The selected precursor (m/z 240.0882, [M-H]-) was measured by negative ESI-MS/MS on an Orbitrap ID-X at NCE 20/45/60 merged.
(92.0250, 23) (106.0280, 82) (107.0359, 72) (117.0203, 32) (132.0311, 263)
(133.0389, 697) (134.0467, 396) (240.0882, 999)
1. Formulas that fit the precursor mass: C7H11F4N5 (+1.7 ppm), C9H17F2NO2S (+2.8 ppm), C12H11N5O (-3.7 ppm); 6 CHNOPSFCl formulas within 5 ppm
2. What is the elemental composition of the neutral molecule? C12H11N5O
3. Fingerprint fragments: 134.0467 = deprotonated adenine
4. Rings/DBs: 10
5. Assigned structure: Oc1cccc(CNc2ncnc3nc[nH]c23)c1
